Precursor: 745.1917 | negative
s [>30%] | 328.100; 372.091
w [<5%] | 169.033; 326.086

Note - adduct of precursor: [2M-H]-. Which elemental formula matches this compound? C19H19NO5S. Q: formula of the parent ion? C38H37N2O10S2-. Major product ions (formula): 372.091 C19H18NO5S-; 328.100 C18H18NO3S-. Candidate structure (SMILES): Cc1ccc(S(C)(=O)=O)cc1C(=O)N1Cc2ccccc2CC1C(=O)O. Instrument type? Bruker timsTOF Pro 2. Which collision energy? 40 eV. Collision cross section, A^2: 255.9.
